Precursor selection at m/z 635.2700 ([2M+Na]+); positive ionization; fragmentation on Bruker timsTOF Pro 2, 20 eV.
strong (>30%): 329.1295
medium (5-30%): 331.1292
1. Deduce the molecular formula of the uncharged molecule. C16H22N2O2S
2. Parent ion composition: C32H44N4NaO4S2+
